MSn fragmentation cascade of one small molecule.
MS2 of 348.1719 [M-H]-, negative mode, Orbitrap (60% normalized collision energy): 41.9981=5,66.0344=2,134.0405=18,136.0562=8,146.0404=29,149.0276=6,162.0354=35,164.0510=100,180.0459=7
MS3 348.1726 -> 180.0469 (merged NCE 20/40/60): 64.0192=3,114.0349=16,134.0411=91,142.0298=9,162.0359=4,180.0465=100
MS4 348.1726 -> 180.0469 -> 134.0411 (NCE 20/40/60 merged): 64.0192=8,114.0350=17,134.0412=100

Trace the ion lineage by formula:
C18H23FN3O3- -(C9H16N2O)-> C9H7FNO2- -(CH2O2)-> C8H5FN-
FORMULA: C18H24FN3O3
SMILES: CC1(C)CN(CCNC(=O)C2CC(=O)Nc3cc(F)ccc32)CCO1
